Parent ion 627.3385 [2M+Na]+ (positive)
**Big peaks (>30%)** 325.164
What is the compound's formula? C16H22N4O2. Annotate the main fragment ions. 325.164 C16H22N4NaO2+. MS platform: Bruker timsTOF Pro 2. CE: 20/40/60 eV combined. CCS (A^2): 241.5.
